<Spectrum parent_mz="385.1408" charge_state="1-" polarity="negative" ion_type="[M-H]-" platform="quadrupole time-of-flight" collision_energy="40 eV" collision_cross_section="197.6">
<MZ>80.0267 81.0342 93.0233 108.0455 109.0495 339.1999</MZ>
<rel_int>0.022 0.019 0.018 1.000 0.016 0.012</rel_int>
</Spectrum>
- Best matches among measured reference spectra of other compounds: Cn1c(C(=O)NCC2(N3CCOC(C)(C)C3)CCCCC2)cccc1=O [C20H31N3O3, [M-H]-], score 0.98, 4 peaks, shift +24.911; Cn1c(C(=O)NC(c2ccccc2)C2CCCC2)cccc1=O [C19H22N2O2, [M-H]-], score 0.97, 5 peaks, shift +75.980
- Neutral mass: 386.1478
- Possible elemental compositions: C19H28FO3PS (0.0 ppm), C20H22N2O6 (+0.8 ppm), C18H27ClF4S (+5.9 ppm), C14H27ClN2O8 (+6.4 ppm); 118 CHNOPSFCl formulas within 10 ppm
- Which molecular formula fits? C20H22N2O6
- Proposed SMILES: COc1cc2c(cc1OC)C(CC(=O)O)N(C(=O)c1cccc(=O)n1C)CC2
